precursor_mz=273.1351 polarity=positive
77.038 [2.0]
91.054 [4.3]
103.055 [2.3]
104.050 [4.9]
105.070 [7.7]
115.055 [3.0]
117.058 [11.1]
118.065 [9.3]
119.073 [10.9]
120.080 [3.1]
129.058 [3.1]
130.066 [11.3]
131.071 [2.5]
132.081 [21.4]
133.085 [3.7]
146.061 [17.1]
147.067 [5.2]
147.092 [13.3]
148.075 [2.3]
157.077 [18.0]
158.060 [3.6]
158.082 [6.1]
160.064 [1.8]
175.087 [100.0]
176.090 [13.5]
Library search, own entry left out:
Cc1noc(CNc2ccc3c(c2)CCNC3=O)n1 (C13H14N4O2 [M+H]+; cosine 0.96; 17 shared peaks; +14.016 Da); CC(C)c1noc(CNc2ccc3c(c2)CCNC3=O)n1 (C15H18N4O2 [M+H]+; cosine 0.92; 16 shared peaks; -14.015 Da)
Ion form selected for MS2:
[M+H]+
Molecular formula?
C14H16N4O2
Structure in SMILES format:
CCc1noc(CNc2ccc3c(c2)CCNC3=O)n1
MS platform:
Bruker timsTOF Pro 2
Energy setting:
40 eV
CCS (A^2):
169.1
